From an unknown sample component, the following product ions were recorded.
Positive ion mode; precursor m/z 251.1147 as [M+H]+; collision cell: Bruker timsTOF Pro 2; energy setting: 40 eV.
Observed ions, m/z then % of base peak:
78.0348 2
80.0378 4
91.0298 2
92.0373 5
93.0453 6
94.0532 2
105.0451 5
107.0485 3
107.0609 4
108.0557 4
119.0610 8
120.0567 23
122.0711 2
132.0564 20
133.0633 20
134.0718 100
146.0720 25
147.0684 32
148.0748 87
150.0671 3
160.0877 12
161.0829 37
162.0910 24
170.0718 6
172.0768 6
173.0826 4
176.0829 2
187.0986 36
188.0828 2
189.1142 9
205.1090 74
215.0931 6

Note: [M+H]+ assumed; M = 251.1147 - 1.0073 = 250.1074 Da.
11 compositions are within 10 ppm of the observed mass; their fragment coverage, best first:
C11H14N4O3 +3.3 ppm, 94%
C9H11FN8 -6.6 ppm, 92%
C11H14F4N2 -7.5 ppm, 26%
C11H22O2S2 +5.2 ppm, 14%
C10H18O7 +8.7 ppm, 14%
With C11H14N4O3, the peak at m/z 176.0829 becomes C9H10N3O+; with C9H11FN8 it stays unassigned.
Selected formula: C11H14N4O3 (error +3.3 ppm, RDBE 7).
Top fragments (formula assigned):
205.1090 C10H13N4O+, loss of formic acid (or H2O + CO) (CH2O2)
187.0986 C10H11N4+, loss of CH4O3
161.0829 C8H9N4+, loss of C3H6O3
147.0684 C7H7N4+, loss of C4H8O3
134.0718 C7H8N3+, loss of C4H7NO3
Cleavage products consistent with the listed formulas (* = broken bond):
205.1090 *C(C)(O)CNc1nccn2nc(C)cc12
187.0986 *C(*)(C)CNc1nccn2nc(C)cc12
161.0829 *CNc1nccn2nc(C)cc12
147.0684 *Nc1nccn2nc(C)cc12
Correct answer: Cc1cc2c(NCC(C)(O)C(=O)O)nccn2n1 with formula C11H14N4O3
